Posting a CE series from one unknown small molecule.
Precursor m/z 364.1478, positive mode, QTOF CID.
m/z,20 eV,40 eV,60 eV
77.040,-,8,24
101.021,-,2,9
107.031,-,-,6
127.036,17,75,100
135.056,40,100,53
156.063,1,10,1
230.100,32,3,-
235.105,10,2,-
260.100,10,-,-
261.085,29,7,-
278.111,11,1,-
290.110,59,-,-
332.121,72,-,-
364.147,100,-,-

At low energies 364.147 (C18H20F2N3O3+) dominates the spectrum; 127.036 (C7H5F2+) does so at high energies.
ADDUCT: [M+H]+
FRAGMENTS: 332.121 C17H16F2N3O2+, 290.110 C15H14F2N3O+, 278.111 C14H14F2N3O+, 261.085 C14H11F2N2O+, 260.100 C14H12F2N3+, 230.100 C11H14F2NO2+, 156.063 C8H8F2N+, 127.036 C7H5F2+
FORMULA: C18H19F2N3O3
NAME: methyl 3-[1-(5-cyclopropyl-1H-pyrazol-3-yl)-N-[(2,3-difluorophenyl)methyl]formamido]propanoate
SMILES: COC(=O)CCN(Cc1cccc(F)c1F)C(=O)c1cc(C2CC2)[nH]n1
